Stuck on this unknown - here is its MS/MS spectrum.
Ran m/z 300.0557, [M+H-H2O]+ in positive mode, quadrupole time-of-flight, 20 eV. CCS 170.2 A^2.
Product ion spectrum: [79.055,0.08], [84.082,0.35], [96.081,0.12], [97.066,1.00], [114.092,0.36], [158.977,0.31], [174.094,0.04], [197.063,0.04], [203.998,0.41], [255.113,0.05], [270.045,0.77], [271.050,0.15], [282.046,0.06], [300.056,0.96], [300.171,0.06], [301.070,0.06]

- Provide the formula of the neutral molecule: C14H17Cl2NO3
- Inferred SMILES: O=C(Cc1cc(Cl)ccc1Cl)NCC1(O)CCOCC1
- So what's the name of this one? 2-(2,5-dichlorophenyl)-N-[(4-hydroxyoxan-4-yl)methyl]acetamide
